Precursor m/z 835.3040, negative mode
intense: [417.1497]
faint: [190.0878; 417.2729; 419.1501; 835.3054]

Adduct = [2M-H]-
Neutral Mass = 418.1562
Formula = C21H26N2O5S
Smiles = CC(C)(C)c1ccc(O)c(NC(=O)c2cccc(S(=O)(=O)N3CCOCC3)c2)c1
Name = N-(5-tert-butyl-2-hydroxyphenyl)-3-(morpholine-4-sulfonyl)benzamide
Instrument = Bruker timsTOF Pro 2
Collision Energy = 20/40/60 eV combined
Ccs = 275.2
